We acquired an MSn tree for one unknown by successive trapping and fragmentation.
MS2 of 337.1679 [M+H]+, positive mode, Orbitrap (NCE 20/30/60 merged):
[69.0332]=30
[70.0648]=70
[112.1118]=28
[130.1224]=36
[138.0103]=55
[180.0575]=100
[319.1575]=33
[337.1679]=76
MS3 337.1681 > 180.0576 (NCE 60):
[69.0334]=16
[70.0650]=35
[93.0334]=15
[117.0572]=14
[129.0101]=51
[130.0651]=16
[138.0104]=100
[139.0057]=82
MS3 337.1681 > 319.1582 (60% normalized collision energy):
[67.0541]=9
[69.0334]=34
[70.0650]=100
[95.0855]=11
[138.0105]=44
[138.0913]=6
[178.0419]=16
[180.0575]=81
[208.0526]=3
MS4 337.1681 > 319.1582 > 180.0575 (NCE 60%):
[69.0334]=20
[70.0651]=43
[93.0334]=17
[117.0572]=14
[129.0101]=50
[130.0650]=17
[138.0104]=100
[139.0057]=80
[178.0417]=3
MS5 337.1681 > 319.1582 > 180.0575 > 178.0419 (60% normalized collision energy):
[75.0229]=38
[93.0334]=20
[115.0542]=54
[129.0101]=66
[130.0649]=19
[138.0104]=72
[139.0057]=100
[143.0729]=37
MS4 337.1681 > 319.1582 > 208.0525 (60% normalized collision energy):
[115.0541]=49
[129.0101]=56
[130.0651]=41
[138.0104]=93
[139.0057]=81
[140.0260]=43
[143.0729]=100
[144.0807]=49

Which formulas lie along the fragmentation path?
C18H26ClN2O2+ -(C8H15NO2)-> C10H11ClN+
C18H26ClN2O2+ -(H2O)-> C18H24ClN2O+ -(C8H13NO)-> C10H11ClN+ -(H2)-> C10H9ClN+
C18H26ClN2O2+ -(H2O)-> C18H24ClN2O+ -(C7H13N)-> C11H11ClNO+
{"formula": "C18H25ClN2O2", "smiles": "CC(O)CC1CCCN1C(=O)C1CCN(c2ccccc2Cl)C1"}
